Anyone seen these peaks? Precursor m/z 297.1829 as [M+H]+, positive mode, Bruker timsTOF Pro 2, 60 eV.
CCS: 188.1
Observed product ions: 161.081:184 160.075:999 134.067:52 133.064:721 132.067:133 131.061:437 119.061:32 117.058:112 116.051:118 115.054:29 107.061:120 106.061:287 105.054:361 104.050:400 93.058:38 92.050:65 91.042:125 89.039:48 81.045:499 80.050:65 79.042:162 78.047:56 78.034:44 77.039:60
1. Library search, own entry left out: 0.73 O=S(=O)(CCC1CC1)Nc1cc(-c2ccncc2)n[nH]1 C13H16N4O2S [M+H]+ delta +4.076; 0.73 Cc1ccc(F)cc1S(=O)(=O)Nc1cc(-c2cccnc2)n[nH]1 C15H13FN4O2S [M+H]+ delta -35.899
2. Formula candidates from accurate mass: C13H29FN2S2 (0.0 ppm), C16H20N6 (+2.3 ppm), C15H25ClN4 (-3.9 ppm), C15H24N2O4 (+6.8 ppm), C12H26ClFN4O (-7.7 ppm); 21 CHNOPSFCl formulas within 10 ppm
3. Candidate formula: C16H20N6
4. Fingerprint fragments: 77.039 = phenyl
5. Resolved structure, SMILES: CC(C)(C)n1cc(CNc2ccc(-n3ccnn3)cc2)cn1
6. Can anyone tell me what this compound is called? N-[(1-tert-butyl-1H-pyrazol-4-yl)methyl]-4-(1H-1,2,3-triazol-1-yl)aniline
